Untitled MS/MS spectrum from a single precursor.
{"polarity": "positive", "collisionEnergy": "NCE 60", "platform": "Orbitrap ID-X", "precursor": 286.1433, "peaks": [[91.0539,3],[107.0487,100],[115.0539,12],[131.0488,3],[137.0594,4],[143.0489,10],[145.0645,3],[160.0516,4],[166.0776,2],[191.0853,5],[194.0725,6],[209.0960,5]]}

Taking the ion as [M+H]+, the neutral mass is 286.1433 - 1.0073 = 285.1360 Da.
13 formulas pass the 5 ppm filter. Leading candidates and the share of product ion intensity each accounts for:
C17H19NO3 -1.6 ppm, 97%
C11H20N5O2P +2.0 ppm, 94%
C10H16FN7O2 +3.8 ppm, 94%
C10H19N7OS -4.1 ppm, 80%
Since C17H19NO3 explains more fragment intensity than any rival, it was chosen (-1.6 ppm, RDBE 9).
Given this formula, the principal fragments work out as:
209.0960 C15H13O+, loss of C2H7NO2
194.0725 C14H10O+, loss of C3H10NO2
191.0853 C15H11+, loss of C2H9NO3
160.0516 C10H8O2+, loss of C7H12NO
143.0489 C10H7O+, loss of C7H13NO2
137.0594 C8H9O2+, loss of C9H11NO
131.0488 C9H7O+, loss of C8H13NO2
115.0539 C9H7+, loss of C8H13NO3
107.0487 C7H7O+, loss of C10H13NO2; hydroxybenzyl
Putative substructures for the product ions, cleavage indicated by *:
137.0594 *Cc1cc(OC)c(O)cc1*
107.0487 *Cc1ccc(O)cc1
Class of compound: Organoheterocyclic compounds > Isoquinolines and derivatives
Taken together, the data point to Coclaurine (C17H19NO3; c1(O)ccc(CC2NCCc3cc(OC)c(O)cc32)cc1).
